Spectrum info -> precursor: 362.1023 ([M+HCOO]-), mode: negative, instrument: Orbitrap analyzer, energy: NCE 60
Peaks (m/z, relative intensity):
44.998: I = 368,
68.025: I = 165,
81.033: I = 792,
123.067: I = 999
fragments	123.067 C5H7N4-, 81.033 C3H3N3-, 68.025 C2H2N3-
formula	C15H16ClN5O
rdbe	10
smiles	O=C(NC1CCc2c(Cl)cccc21)N1CCn2cnnc2C1
